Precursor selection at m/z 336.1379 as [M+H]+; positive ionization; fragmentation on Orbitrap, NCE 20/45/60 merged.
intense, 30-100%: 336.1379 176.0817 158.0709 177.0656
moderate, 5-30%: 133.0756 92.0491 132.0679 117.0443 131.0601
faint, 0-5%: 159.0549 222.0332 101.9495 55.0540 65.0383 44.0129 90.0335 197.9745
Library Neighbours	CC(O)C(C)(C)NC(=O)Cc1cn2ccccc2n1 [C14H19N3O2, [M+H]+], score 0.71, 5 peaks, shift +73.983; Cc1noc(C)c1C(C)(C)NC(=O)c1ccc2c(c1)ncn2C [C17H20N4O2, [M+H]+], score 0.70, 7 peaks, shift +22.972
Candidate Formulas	C14H15F2N7O (0.0 ppm), C16H21N3O3S (+0.8 ppm), C10H22N7O2PS (+3.9 ppm), C9H15F6N7 (+3.9 ppm), C21H18FNO2 (-4.6 ppm); 31 CHNOPSFCl formulas within 5 ppm
Formula	C16H21N3O3S
Smiles	Cn1cnc2cc(C(=O)NS(=O)(=O)CC3CCCCC3)ccc21
